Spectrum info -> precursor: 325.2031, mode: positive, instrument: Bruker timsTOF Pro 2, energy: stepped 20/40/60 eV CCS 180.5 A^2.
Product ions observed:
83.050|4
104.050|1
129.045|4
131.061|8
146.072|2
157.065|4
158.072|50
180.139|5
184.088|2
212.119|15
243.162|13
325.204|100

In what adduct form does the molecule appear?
[M+H]+
Fragment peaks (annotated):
243.162 C14H19N4+, 212.119 C13H14N3+, 180.139 C11H18NO+, 158.072 C9H8N3+, 131.061 C8H7N2+, 129.045 C8H5N2+, 83.050 C5H7O+
What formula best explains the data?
C19H24N4O
What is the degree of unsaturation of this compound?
10
Enter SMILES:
n1cnc2ccccc2c1N1CCC(N(C)C(=O)C2CC2C)CC1
